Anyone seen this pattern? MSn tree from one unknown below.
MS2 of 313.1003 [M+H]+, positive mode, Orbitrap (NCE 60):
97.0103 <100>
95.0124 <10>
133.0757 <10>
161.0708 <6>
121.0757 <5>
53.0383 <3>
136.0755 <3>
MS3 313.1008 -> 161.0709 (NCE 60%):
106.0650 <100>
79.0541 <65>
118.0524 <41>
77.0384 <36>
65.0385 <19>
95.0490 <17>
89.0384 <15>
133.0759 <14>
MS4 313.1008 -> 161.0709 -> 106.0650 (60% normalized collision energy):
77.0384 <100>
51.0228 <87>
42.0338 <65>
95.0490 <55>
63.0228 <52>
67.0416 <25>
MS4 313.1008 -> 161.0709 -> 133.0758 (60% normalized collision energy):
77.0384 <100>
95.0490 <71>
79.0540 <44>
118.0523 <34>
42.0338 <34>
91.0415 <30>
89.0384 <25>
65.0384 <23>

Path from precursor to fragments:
C17H17N2O2S+ -(C8H8OS)-> C9H9N2O+ -(C2HNO)-> C7H8N+
C17H17N2O2S+ -(C8H8OS)-> C9H9N2O+ -(CO)-> C8H9N2+
{"formula": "C17H16N2O2S", "smiles": "c1c(NCc2cccs2)ccc(NC(=O)c2ccco2)c1C"}
